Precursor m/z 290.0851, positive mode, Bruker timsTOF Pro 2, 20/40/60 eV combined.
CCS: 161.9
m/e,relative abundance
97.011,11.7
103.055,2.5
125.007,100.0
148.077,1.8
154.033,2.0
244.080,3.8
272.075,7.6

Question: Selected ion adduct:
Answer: [M+H]+
Question: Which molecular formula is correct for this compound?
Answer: C15H15NO3S
Question: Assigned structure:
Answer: Cc1cscc1C(=O)NCC(C(=O)O)c1ccccc1
